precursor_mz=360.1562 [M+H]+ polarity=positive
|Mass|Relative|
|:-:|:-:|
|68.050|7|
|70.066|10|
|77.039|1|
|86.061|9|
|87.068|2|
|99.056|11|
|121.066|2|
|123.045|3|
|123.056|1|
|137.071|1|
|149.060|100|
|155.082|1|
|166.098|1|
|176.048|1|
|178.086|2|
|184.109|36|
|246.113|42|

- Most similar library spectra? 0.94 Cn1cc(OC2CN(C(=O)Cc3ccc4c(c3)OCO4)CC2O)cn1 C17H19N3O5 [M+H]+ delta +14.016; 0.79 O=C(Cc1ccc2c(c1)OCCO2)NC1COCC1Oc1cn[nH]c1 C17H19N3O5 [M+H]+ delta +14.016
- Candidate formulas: C14H17F4N7 (+2.1 ppm), C18H21N3O5 (+2.2 ppm), C18H24ClF2NO2 (+7.1 ppm); 67 CHNOPSFCl formulas within 10 ppm
- Best-fit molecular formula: C18H21N3O5
- Write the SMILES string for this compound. Cn1cc(OC2CN(C(=O)Cc3ccc4c(c3)OCCO4)CC2O)cn1
- Instrument: Bruker timsTOF Pro 2
- Which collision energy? 40 eV
- CCS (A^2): 192.0
